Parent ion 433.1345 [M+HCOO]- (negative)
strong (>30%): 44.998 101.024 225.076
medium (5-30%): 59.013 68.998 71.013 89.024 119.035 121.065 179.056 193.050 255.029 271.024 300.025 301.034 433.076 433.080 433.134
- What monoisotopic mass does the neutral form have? 388.1369
- Empirical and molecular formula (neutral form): C17H24O10
- Fragmentation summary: 225.076 C11H13O5-; 101.024 C4H5O3-; 44.998 CHO2-
- Informative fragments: 59.013 = acetate or sugar cross-ring ion
- Chemical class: Prenol lipids / Terpene glycosides
- Anyone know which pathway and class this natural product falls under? Terpenoids > Monoterpenoids
- Elucidated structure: OCC1OC(OC2OC=C(C(=O)OC)C3C(=O)CC(C)C23)C(O)C(O)C1O
- What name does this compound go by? Verbenalin
- Organisms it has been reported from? Verbena officinalis, Verbena hastata and 11 more
- Instrument: Orbitrap ID-X
- Collision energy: NCE 15/20/30/60 merged
